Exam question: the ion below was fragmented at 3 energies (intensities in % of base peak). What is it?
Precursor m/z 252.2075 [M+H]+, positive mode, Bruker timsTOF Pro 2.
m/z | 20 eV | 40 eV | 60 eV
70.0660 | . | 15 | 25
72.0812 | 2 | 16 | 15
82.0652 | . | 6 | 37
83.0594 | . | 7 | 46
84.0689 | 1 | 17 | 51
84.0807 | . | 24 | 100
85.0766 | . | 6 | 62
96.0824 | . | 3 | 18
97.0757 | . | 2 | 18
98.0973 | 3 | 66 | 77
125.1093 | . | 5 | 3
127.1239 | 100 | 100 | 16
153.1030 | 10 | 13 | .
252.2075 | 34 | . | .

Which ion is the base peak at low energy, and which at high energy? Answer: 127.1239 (C7H15N2+) and 84.0807 (C5H10N+), respectively.
FRAGMENTS: 153.1030 C8H13N2O+; 127.1239 C7H15N2+; 98.0973 C6H12N+; 97.0757 C5H9N2+; 96.0824 C6H10N+; 85.0766 C4H9N2+; 84.0807 C5H10N+; 84.0689 C4H8N2+
FORMULA: C14H25N3O
SMILES: CCC1(CNC(=O)N2CCN(C3CC3)CC2)CC1
NAME: 4-cyclopropyl-N-[(1-ethylcyclopropyl)methyl]piperazine-1-carboxamide
